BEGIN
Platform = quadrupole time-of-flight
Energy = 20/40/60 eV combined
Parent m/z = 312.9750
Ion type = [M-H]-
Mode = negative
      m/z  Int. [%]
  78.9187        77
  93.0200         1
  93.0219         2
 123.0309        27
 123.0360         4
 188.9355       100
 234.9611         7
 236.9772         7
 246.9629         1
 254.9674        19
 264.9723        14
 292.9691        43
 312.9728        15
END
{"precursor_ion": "C10H7BrFN4O2-", "formula": "C10H8BrFN4O2", "smiles": "O=C(COc1ccc(Br)cc1F)Nc1nnc[nH]1"}
